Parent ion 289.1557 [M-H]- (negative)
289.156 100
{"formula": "C16H22N2O3", "instrument": "Orbitrap ID-X", "collision_energy": "20% (normalized)"}
